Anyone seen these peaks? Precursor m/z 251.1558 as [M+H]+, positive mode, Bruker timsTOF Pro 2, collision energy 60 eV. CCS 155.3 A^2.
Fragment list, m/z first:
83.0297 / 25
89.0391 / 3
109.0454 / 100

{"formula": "C14H19FN2O", "diagnostic_ions": "109.0454 = fluorobenzyl", "smiles": "c1cccc(F)c1CN(C(=O)C(C)N)C1CCC1"}
